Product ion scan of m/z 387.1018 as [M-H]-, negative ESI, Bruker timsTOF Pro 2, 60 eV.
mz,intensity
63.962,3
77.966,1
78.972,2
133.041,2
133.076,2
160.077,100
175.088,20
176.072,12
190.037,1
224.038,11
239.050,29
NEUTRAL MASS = 388.1093
PRECURSOR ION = C19H19N2O5S-
FORMULA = C19H20N2O5S
RDBE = 11
SMILES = O=C(O)C(Cc1ccccc1)NS(=O)(=O)c1ccc(N2CCCC2=O)cc1
